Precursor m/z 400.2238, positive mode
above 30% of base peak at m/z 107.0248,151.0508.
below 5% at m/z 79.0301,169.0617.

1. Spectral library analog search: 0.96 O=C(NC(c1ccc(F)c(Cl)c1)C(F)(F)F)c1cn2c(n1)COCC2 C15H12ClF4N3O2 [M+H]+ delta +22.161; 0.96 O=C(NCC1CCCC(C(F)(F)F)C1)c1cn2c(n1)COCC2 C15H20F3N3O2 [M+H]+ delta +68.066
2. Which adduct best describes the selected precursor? [M+H]+
3. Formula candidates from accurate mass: C16H35Cl2N5O2 (-0.6 ppm), C22H29N3O4 (+1.8 ppm), C20H31F2N3OS (+2.3 ppm); 64 CHNOPSFCl formulas within 10 ppm
4. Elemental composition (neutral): C22H29N3O4
5. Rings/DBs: 10
6. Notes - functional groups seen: amide; methoxy; benzene ring; piperidine; imidazole
7. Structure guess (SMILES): COc1ccc(CCC2CCCCN2C(=O)c2cn3c(n2)COCC3)cc1OC
8. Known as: 2-[2-(3,4-dimethoxyphenyl)ethyl]-1-{5H,6H,8H-imidazo[2,1-c][1,4]oxazine-2-carbonyl}piperidine
9. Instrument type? Bruker timsTOF Pro 2
10. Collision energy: 60 eV
11. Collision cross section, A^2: 188.0
